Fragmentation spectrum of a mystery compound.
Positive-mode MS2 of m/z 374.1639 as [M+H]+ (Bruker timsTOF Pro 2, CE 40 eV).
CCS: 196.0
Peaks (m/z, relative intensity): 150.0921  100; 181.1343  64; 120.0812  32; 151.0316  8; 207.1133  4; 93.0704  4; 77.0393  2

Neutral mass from [M+H]+: 374.1639 - 1.0073 = 373.1566 Da.
Got 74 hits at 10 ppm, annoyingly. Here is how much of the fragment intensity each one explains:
C13H24ClN9S +0.6 ppm, 100%
C20H24ClN3O2 +2.5 ppm, 100%
C15H25Cl2N7 +4.8 ppm, 100%
Coverage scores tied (C20H24ClN3O2, C15H25Cl2N7); formula set to C20H24ClN3O2 (+2.5 ppm, RDBE 10).
Product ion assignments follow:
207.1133 C11H15N2O2+, loss of C9H10ClN
181.1343 C10H17N2O+, loss of C10H8ClNO
151.0316 C9H8Cl+, loss of C11H17N3O2
150.0921 C9H12NO+, loss of C11H13ClN2O
120.0812 C8H10N+, loss of C12H15ClN2O2
Product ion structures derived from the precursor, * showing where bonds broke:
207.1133 *C(=O)N(C)Cc1ncc(C)c(OC)c1C
181.1343 *N(C)Cc1ncc(C)c(OC)c1C
151.0316 *C1CCc2c(Cl)cccc21
150.0921 *Cc1ncc(C)c(OC)c1C
The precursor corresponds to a C20H24ClN3O2 species with structure COc1c(C)cnc(CN(C)C(=O)NC2CCc3c(Cl)cccc32)c1C.
